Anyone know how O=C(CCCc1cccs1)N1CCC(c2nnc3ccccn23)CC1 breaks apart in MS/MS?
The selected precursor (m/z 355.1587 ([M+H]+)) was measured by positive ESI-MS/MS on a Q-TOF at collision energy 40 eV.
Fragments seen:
strong (>30%): 203.130 [C11H15N4+]
medium (5-30%): 97.011 [C5H5S+] 120.056 [C6H6N3+] 135.027 [C8H7S+] 153.038 [C8H9OS+] 186.103 [C11H12N3+] 201.114 [C11H13N4+]
weak (<5%): 82.066 [C5H8N+] 95.061 109.076 125.042 [C7H9S+]
